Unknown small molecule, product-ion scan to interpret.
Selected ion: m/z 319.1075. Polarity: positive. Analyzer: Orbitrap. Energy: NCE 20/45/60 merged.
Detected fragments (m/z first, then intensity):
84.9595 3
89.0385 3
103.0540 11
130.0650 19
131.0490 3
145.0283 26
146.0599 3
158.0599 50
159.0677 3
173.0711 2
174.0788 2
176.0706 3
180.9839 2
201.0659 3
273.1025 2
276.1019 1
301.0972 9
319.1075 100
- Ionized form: [M+H]+
- Neutral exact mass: 318.1004
- Looking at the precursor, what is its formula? C19H15N2O3+
- Annotated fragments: 158.0599 C10H8NO+; 145.0283 C9H5O2+; 130.0650 C9H8N+
- Interpret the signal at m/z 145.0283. C9H5O2+
- Neutral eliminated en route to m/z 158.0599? C9H7NO2
- Suggest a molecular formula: C19H14N2O3
- RDBE: 14
- Functional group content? amide, benzene ring, pyridine, furan
- Inferred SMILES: O=C(NCc1cncc(-c2ccoc2)c1)c1cc2ccccc2o1
